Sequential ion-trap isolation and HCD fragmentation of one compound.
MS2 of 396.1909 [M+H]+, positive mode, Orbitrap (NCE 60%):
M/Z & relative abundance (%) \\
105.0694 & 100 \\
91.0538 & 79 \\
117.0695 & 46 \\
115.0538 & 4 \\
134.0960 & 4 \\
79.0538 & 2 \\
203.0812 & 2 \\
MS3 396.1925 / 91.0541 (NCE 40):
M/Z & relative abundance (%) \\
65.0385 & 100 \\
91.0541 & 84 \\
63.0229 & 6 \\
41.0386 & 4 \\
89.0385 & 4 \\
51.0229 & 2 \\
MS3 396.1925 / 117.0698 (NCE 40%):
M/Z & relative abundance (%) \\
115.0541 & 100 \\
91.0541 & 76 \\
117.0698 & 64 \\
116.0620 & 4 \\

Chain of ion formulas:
C22H26N3O4+, minus C15H19N3O4 gives C7H7+
C22H26N3O4+, minus C13H17N3O4 gives C9H9+
Question: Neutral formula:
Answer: C22H25N3O4
Question: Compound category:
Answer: Organoheterocyclic compounds > Azolidines
Question: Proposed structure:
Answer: O=C(CC1NC(=O)N(CCc2ccccc2)C1=O)NC(CO)Cc1ccccc1
